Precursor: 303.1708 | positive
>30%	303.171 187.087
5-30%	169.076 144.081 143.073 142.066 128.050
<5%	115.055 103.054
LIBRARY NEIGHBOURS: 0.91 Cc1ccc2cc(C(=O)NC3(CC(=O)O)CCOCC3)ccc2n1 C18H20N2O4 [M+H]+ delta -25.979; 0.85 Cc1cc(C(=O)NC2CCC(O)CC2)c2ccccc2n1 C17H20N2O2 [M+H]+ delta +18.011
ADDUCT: [M+H]+
FORMULA: C17H22N2O3
FRAGMENTS: 187.087 C11H11N2O+; 169.076 C11H9N2+; 144.081 C10H10N+; 143.073 C10H9N+; 142.066 C10H8N+
SMILES: COCC(C)(CCO)NC(=O)c1ccc2nc(C)ccc2c1
INSTRUMENT: Bruker timsTOF Pro 2
COLLISION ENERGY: stepped 20/40/60 eV
CCS: 178.1
